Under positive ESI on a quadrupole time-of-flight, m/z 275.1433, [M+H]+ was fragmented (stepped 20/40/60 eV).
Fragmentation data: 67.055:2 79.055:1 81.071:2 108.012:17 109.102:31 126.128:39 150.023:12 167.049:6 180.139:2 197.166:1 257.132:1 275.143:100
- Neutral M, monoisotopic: 274.1351
- Precursor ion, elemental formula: C12H23N2O3S+
- Formula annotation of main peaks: 126.128 C8H16N+, 109.102 C8H13+, 108.012 C2H6NO2S+
- Which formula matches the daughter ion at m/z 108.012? C2H6NO2S+
- The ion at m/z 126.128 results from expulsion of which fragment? C4H7NO3S
- Top-ranked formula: C12H22N2O3S
- Count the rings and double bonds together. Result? 3
- Annotated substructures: amide; sulfonamide
- SMILES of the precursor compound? CS(=O)(=O)NCCC(=O)NCC1CC2CCC1C2
